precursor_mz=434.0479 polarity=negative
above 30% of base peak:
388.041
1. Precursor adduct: [M+HCOO]-
2. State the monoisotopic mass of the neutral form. 389.0498
3. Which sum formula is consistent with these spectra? C19H14Cl2FN3O
4. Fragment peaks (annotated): 388.041 C19H13Cl2FN3O-
5. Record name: Cipargamin
6. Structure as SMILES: CC1Cc2c([nH]c3cc(Cl)c(F)cc23)C2(N1)C(=O)Nc1ccc(Cl)cc12
7. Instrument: Orbitrap ID-X
8. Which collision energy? 15% (normalized)
